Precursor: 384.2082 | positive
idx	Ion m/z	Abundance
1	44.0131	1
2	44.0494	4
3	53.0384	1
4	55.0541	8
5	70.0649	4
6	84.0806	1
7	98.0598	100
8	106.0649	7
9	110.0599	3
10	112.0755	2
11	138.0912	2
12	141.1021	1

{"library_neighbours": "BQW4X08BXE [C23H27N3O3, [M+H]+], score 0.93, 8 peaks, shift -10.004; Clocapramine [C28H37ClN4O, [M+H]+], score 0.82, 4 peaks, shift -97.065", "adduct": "[M+H]+", "neutral_mass": "383.2009", "formula": "C22H26FN3O2", "np_class": "Alkaloids; Tryptophan alkaloids", "smiles": "O=C1NCN(c2ccccc2)C12CCN(CCCOc1ccc(F)cc1)CC2", "name": "Spiramide", "reported_from": "Spiraea japonica", "instrument": "Orbitrap ID-X", "collision_energy": "60% (normalized)"}
